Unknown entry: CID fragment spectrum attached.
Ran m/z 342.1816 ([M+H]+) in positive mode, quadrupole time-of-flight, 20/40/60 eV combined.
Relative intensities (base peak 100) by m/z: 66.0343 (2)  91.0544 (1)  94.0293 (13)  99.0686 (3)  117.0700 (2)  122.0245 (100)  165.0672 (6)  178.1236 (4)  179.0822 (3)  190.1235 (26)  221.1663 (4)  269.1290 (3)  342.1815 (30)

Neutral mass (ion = [M+H]+): 342.1816 - 1.0073 = 341.1743 Da.
Formula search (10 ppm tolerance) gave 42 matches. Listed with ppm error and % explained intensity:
C19H23N3O3 +1.1 ppm, 100%
C14H24ClN7O +3.6 ppm, 100%
C13H24N7O2P +4.1 ppm, 100%
Equal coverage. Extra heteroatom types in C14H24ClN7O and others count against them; C19H23N3O3 stands (+1.1 ppm, RDBE 10).
Main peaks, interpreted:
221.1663 C13H21N2O+, loss of C6H3NO2
190.1235 C12H16NO+, loss of C7H8N2O2
178.1236 C11H16NO+, loss of C8H8N2O2
165.0672 C8H9N2O2+, loss of C11H15NO
122.0245 C6H4NO2+, loss of C13H20N2O
99.0686 C5H9NO+, loss of C14H15N2O2
94.0293 C5H4NO+, loss of C14H20N2O2
Which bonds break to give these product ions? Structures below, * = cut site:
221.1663 *N(C)CC1OCCN(C)C1c1ccccc1
190.1235 *CC1OCCN(C)C1c1ccccc1
178.1236 *C1OCCN(C)C1c1ccccc1
165.0672 *CN(C)C(=O)c1ccc(O)nc1
Identified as c1(C2C(CN(C)C(=O)c3ccc(O)nc3)OCCN2C)ccccc1 (molecular formula C19H23N3O3).
